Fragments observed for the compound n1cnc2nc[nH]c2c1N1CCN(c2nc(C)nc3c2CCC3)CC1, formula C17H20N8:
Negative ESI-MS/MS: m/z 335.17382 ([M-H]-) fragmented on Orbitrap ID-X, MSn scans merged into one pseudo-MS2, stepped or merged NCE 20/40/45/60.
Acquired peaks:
abundant (over 30%) | 148.08795 [C8H10N3-] / 335.17299 [C17H19N8-]
less abundant (5 to 30%) | 66.03483 [C4H4N-] / 107.06149 [C6H7N2-] / 146.07233 [C8H8N3-] / 160.06258 [C7H6N5-] / 186.07819 [C9H8N5-]
